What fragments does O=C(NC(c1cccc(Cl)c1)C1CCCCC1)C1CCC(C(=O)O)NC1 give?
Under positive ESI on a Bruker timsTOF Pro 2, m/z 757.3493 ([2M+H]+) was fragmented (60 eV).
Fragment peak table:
strong (>30%): 379.178 [C20H28ClN2O3+] 173.092 [C7H13N2O3+] 139.032 [C8H8Cl+] 128.069 [C6H10NO2+] 125.016 [C7H6Cl+]
medium (5-30%): 156.065 [C7H10NO3+] 155.080 [C7H11N2O2+]
Collision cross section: 279.8
